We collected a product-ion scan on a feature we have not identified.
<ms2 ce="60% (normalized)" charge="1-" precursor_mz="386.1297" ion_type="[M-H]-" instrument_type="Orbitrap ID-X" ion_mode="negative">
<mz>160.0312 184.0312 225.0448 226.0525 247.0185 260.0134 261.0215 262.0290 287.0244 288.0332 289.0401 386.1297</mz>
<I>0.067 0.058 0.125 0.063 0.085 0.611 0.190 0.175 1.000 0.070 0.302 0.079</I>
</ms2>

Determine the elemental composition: C18H19ClFN7
Which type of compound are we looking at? Benzene and substituted derivatives / Aniline and substituted anilines
Canonical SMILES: CN1CCC(Nc2ncc3ncnc(Nc4ccc(F)c(Cl)c4)c3n2)CC1
Which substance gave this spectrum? Falnidamol
